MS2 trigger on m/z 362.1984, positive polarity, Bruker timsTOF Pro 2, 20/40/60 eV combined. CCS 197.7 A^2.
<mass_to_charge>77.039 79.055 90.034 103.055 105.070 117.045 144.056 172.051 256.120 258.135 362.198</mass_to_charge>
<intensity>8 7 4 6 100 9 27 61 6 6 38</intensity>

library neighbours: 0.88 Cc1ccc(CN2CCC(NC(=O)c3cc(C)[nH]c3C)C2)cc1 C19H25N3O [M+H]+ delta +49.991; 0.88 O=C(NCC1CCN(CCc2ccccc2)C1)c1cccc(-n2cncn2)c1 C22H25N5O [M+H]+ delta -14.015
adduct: [M+H]+
formula: C21H23N5O
fragments: 172.051 C9H6N3O+, 144.056 C8H6N3+, 105.070 C8H9+
smiles: Cc1ccccc1CN1CCN(C(=O)c2ccc(-c3ncn[nH]3)cc2)CC1
